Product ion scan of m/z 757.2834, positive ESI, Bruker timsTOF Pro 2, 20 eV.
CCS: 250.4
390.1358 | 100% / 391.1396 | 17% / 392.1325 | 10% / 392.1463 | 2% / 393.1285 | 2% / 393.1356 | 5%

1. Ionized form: [2M+Na]+
2. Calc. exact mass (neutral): 367.1463
3. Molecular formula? C18H23ClFN3O2
